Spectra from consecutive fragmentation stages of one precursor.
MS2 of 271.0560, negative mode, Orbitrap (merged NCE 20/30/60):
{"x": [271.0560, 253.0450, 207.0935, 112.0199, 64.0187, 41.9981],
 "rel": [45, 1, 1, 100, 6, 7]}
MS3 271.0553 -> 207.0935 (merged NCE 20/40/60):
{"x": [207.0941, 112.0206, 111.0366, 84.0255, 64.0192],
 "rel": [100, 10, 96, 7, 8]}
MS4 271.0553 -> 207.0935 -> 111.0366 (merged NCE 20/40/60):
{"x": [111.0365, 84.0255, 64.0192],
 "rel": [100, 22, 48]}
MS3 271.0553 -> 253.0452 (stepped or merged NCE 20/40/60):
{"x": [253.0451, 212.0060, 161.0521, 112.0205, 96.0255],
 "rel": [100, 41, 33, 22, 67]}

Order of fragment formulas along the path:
C11H12FN2O3S- -(H2O)-> C11H10FN2O2S-
adduct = [M-H]-
formula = C11H13FN2O3S
smiles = O=C(NS(=O)(=O)c1ccc(F)cn1)C1CCCC1
